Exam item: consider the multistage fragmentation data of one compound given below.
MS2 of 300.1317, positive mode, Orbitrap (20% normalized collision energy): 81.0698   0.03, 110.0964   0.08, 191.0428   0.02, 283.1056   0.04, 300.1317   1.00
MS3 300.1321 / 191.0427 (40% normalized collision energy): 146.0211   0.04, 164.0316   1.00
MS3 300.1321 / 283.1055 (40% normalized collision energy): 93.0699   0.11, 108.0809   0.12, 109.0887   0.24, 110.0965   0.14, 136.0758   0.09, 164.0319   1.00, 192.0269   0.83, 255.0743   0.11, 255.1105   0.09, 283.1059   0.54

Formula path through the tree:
C14H17F3N3O+, minus C7H11N gives C7H6F3N2O+
C14H17F3N3O+, minus H3N gives C14H14F3N2O+
Give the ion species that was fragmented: [M+H]+
Top-ranked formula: C14H16F3N3O
Candidate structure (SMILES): O=C(NC12CCCC1NCC2)c1cc(C(F)(F)F)ccn1
